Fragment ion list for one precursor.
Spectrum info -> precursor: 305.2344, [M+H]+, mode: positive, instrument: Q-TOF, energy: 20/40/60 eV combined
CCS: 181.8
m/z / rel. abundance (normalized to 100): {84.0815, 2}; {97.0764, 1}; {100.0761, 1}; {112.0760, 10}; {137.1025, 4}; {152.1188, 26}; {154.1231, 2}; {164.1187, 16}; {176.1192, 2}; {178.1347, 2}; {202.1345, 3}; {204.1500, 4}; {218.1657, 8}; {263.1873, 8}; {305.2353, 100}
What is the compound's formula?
C17H28N4O
Enter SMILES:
CCc1cc(N2CC(C)C(N3CCOCC3)C2)nc(CC)n1
